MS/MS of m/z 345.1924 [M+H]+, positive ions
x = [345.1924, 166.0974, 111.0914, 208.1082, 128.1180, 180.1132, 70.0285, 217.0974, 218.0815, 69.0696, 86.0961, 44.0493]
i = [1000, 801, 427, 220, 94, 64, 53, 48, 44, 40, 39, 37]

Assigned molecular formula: C18H24N4O3
Note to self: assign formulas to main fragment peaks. 218.0815 C12H12NO3+; 217.0974 C12H13N2O2+; 208.1082 C10H14N3O2+; 180.1132 C9H14N3O+; 166.0974 C8H12N3O+; 128.1180 C6H14N3+; 111.0914 C6H11N2+; 70.0285 C3H4NO+
Degrees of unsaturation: 9
Any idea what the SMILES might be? CCOc1ccc(NC(=O)C2CC(=O)NC(N3CCCCC3)=N2)cc1
Compound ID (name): N-(4-ethoxyphenyl)-6-oxo-2-(1-piperidinyl)-3,4,5,6-tetrahydro-4-pyrimidinecarboxamide
MS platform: Orbitrap ID-X
Collision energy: stepped or merged NCE 20/45/60
